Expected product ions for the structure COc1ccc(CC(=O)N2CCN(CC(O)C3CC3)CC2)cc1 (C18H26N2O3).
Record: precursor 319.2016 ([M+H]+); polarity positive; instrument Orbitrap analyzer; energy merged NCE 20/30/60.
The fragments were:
++ 5–30 %	56.0492	70.0648	110.0961	171.1492	218.1176	258.1489
+++ > 30 %	121.0645	153.1384	301.1912	319.2019
